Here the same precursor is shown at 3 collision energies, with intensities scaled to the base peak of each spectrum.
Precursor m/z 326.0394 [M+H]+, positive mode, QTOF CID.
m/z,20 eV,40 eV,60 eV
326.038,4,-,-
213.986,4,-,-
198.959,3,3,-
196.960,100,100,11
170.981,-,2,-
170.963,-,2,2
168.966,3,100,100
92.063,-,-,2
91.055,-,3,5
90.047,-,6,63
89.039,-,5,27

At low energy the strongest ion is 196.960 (C8H6BrO+), but at high energy 168.966 (C7H6Br+) outgrows it.
Elemental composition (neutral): C14H16BrNO3. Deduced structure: Cc1c(Br)cccc1C(=O)NC(C)(C(=O)O)C1CC1.
